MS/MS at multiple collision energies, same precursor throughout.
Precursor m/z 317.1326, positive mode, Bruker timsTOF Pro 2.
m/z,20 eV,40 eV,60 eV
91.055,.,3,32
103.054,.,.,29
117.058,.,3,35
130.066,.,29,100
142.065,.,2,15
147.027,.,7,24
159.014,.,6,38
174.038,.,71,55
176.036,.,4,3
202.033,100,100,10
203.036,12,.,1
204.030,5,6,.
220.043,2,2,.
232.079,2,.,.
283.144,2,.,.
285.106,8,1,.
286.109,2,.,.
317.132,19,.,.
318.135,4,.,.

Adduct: [M+H]+
Fragments: 202.033 C11H8NOS+, 174.038 C10H8NS+, 159.014 C9H5NS+, 91.055 C7H7+
Formula: C17H20N2O2S
Smiles: c1(C)ccc(-c2nc(C(=O)N(CCOC)C3CC3)cs2)cc1
